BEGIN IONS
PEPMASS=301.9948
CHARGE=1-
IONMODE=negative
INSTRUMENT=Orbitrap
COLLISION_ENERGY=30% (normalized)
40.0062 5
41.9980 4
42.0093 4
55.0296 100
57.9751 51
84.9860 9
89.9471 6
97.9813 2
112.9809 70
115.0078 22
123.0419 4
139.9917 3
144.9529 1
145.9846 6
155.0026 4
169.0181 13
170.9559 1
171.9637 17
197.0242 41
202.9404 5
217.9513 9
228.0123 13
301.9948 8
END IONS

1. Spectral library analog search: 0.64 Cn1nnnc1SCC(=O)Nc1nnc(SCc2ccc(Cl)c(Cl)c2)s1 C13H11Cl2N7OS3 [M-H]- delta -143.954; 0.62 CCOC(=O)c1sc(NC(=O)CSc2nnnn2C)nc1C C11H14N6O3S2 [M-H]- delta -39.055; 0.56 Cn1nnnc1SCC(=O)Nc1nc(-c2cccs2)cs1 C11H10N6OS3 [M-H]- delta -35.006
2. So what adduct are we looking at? [M-H]-
3. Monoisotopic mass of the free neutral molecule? 303.0031
4. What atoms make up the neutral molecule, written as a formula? C7H9N7OS3
5. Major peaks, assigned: 115.0078 C2H3N4S-; 112.9809 C3HN2OS-; 57.9751 CNS-
6. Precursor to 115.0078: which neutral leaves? C5H5N3OS2
7. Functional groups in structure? amide, thioether
8. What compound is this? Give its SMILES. CSc1nnc(NC(=O)CSc2nnnn2C)s1
